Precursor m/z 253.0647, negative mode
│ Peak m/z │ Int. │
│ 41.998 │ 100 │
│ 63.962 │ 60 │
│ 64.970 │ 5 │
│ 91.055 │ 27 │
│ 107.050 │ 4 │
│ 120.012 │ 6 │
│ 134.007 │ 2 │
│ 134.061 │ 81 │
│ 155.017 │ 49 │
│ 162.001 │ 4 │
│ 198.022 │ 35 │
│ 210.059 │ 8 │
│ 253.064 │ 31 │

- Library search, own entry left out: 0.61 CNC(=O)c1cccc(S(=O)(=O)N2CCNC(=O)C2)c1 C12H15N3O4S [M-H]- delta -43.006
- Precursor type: [M-H]-
- Which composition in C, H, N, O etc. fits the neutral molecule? C11H14N2O3S
- What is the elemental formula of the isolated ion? C11H13N2O3S-
- Exercise: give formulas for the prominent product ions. 210.059 C10H12NO2S-, 198.022 C8H8NO3S-, 155.017 C7H7O2S-, 134.061 C8H8NO-, 120.012 C3H6NO2S-, 91.055 C7H7-, 63.962 O2S-, 41.998 CNO-
- Losses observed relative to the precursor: CHNO (isocyanic acid) to 210.059
- Calc. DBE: 6
- Structure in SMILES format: Cc1ccc(S(=O)(=O)NC2CC2)cc1C(N)=O
- Instrument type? Orbitrap ID-X, MSn scans merged into one pseudo-MS2
- CE: merged NCE 20/30/40/60
